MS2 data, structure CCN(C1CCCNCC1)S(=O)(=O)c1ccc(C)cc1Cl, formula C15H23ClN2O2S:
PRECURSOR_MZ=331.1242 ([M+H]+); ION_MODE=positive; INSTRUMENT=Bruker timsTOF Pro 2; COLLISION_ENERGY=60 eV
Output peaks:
strong (>30%): 98.0973
medium (5-30%): 130.9866 95.0298
weak (<5%): 188.9780 134.0081 95.0868
Ion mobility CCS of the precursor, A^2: 170.5
